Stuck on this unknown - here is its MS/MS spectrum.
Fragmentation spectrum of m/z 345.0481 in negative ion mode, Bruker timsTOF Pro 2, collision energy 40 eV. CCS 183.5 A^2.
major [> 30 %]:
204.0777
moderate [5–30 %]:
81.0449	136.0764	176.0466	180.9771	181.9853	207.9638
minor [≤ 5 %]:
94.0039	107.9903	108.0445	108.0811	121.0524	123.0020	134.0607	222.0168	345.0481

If [M-H]- is correct, the neutral compound is 345.0481 + 1.0073 = 346.0554 Da.
124 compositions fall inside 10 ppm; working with C15H14N4O2S2 (-1.3 ppm; RDBE 11).
Here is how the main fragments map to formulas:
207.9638 C7H2N3OS2-, loss of C8H11NO
181.9853 C6H4N3S2-, loss of C9H9NO2
136.0764 C8H10NO-, loss of C7H3N3OS2
108.0445 C6H6NO-, loss of C9H7N3OS2
81.0449 C4H5N2-, loss of C11H8N2O2S2
Explained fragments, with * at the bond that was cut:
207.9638 *C(=O)Nc1nnc(-c2ccsc2)s1
181.9853 *Nc1nnc(-c2ccsc2)s1
136.0764 *N(Cc1ccoc1)C1CC1
Here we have 1-cyclopropyl-1-[(furan-3-yl)methyl]-3-[5-(thiophen-3-yl)-1,3,4-thiadiazol-2-yl]urea, C15H14N4O2S2, whose SMILES is O=C(Nc1nnc(-c2ccsc2)s1)N(Cc1ccoc1)C1CC1.
Alternative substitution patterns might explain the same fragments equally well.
